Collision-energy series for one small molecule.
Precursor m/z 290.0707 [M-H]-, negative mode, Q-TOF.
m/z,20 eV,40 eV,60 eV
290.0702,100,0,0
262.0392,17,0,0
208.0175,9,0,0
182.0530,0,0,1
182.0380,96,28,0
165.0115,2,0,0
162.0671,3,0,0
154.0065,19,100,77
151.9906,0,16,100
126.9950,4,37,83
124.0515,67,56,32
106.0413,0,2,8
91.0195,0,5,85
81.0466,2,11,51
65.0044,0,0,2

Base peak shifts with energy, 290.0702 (C14H13ClN3O2-) first, then 151.9906 (C7H3ClNO-) at the top of the ramp.
- Major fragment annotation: 262.0392 C12H9ClN3O2-; 182.0380 C9H9ClNO-; 154.0065 C7H5ClNO-; 151.9906 C7H3ClNO-; 126.9950 C6H4ClO-; 124.0515 C5H6N3O-; 91.0195 C6H3O-; 81.0466 C4H5N2-
- Which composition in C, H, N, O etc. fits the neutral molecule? C14H14ClN3O2
- Candidate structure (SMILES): Cc1[nH]cnc1C(=O)NC1CCOc2c(Cl)cccc21
- Proper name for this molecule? N-(8-chloro-3,4-dihydro-2H-1-benzopyran-4-yl)-5-methyl-1H-imidazole-4-carboxamide
